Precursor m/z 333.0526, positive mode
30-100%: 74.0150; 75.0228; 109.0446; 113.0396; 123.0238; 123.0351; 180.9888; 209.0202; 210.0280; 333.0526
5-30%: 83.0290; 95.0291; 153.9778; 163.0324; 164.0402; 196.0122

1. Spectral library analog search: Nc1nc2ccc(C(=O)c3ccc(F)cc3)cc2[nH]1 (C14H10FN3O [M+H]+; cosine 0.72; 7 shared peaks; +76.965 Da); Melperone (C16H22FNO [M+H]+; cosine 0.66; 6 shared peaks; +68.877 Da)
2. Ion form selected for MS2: [M+H]+
3. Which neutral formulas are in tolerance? C16H13FN2OS2 (0.0 ppm), C17H13ClO5 (+0.5 ppm), C12H16ClF3O3S (-2.3 ppm), C13H11F3N2O3S (+3.2 ppm); 53 CHNOPSFCl formulas within 5 ppm
4. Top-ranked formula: C16H13FN2OS2
5. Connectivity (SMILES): CCc1cc2c(SCC(=O)c3ccc(F)cc3)ncnc2s1
6. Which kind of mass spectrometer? Orbitrap ID-X, MSn scans merged into one pseudo-MS2
7. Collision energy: NCE 20/40/45/60 merged
